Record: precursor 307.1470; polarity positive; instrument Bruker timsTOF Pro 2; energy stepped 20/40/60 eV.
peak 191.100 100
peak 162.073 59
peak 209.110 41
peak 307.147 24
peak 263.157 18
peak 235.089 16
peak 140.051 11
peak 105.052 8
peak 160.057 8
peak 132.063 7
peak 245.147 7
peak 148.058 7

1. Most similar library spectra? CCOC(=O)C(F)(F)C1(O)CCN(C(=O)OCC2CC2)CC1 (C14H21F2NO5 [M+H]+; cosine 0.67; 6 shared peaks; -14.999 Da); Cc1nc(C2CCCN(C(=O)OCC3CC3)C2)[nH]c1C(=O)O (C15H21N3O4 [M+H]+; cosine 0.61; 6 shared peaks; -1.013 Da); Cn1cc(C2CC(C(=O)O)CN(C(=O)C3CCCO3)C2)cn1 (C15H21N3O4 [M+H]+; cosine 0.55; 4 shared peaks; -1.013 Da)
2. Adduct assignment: [M+H]+
3. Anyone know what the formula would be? C13H20F2N2O4
4. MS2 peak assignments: 263.157 C12H21F2N2O2+; 235.089 C9H13F2N2O3+; 209.110 C8H15F2N2O2+; 191.100 C8H13F2N2O+; 162.073 C7H10F2NO+; 160.057 C7H8F2NO+; 140.051 C4H8F2NO2+; 105.052 C5H7F2+
5. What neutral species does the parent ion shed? CO2 (carbon dioxide) to 263.157
6. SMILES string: CNC(=O)C(F)(F)C1(O)CCN(C(=O)OCC2CC2)CC1
